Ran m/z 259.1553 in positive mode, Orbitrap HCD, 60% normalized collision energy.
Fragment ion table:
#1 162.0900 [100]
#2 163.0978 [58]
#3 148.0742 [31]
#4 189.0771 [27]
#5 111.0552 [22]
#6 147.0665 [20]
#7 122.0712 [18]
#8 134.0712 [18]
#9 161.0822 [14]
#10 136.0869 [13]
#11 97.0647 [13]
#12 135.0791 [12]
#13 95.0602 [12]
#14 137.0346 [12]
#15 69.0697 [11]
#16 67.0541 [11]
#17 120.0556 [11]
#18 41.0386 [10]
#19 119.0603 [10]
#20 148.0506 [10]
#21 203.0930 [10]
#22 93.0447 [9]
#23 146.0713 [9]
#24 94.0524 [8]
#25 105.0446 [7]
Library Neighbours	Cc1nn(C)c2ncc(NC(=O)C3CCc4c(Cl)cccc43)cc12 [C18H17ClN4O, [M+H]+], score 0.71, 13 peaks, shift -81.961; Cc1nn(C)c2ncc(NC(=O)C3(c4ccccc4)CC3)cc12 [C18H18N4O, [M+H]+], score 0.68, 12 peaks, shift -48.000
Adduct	[M+H]+
Neutral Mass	258.1481
Candidate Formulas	C14H18N4O (-0.1 ppm), C6H20ClFN8 (-1.3 ppm), C14H26S2 (+1.7 ppm), C11H19FN4O2 (-4.6 ppm); 5 CHNOPSFCl formulas within 5 ppm
Formula	C14H18N4O
Precursor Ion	C14H19N4O+
Rdbe	8
Smiles	Cc1nn(C)c2ncc(NC(=O)C3CC3(C)C)cc12
